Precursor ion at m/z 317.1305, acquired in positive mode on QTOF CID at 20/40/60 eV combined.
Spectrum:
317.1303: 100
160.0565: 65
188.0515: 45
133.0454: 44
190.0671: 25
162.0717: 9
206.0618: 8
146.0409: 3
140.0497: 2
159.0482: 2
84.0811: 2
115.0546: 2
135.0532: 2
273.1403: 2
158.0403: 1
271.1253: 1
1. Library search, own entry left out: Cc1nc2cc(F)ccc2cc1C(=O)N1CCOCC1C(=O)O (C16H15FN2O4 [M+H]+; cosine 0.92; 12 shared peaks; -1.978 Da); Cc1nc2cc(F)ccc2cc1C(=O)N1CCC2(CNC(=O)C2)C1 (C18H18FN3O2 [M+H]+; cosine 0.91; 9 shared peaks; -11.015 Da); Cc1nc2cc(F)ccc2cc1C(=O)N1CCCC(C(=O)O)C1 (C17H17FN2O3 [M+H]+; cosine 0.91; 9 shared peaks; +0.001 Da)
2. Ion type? [M+H]+
3. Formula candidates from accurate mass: C12H21ClN6S (-1.5 ppm), C17H17FN2O3 (+2.9 ppm), C12H18ClFN6O (+5.6 ppm); 55 CHNOPSFCl formulas within 10 ppm
4. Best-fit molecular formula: C17H17FN2O3
5. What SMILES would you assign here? Cc1nc2cc(F)ccc2cc1C(=O)N1CCCCC1C(=O)O
